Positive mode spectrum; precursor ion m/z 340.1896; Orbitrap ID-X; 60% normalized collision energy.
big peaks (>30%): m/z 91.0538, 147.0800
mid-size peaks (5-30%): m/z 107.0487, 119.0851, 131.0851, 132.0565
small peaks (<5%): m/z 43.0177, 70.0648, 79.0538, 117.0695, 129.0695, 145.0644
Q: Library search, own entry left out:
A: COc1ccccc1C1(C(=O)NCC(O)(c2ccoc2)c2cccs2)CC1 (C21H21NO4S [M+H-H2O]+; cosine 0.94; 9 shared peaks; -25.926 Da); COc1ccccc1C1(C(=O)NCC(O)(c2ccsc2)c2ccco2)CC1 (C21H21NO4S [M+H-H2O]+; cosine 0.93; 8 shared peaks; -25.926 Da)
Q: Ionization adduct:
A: [M+H]+
Q: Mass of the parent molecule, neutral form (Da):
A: 339.1834
Q: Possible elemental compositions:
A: C16H34ClNS2 (+0.6 ppm), C11H23F2N7O3 (-2.1 ppm), C19H27F2NS (-2.7 ppm), C15H30ClNO5 (+3.2 ppm), C21H25NO3 (-3.3 ppm); 16 CHNOPSFCl formulas within 5 ppm
Q: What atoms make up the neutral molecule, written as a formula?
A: C21H25NO3
Q: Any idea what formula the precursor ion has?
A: C21H26NO3+
Q: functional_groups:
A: amide, alcohol, benzene ring
Q: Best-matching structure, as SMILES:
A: CC(O)(CCc1ccccc1)C(=O)NC1CCCOc2ccccc21
